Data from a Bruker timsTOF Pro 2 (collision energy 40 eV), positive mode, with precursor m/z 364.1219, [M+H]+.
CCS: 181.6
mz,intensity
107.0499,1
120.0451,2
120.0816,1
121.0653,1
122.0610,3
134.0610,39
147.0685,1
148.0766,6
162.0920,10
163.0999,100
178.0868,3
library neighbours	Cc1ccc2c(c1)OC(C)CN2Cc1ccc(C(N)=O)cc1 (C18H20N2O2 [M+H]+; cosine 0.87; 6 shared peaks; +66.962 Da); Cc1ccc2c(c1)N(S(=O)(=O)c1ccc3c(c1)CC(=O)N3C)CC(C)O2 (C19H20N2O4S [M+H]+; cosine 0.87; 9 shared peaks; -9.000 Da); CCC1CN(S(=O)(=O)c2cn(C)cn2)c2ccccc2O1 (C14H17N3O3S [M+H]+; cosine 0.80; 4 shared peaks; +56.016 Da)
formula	C18H21NO5S
rdbe	9
smiles	CC1CN(S(=O)(=O)c2cc(OC)ccc2OC)c2ccc(C)cc2O1
